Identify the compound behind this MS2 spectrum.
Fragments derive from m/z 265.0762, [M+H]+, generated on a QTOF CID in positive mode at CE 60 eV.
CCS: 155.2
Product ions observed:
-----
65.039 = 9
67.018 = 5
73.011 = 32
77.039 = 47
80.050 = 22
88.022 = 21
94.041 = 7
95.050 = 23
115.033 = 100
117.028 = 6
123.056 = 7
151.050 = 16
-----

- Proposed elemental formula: C11H12N4O2S
- Connectivity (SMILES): s1cc(C)nc1NC(=O)c1c(C)c(C)n[nH]c1=O
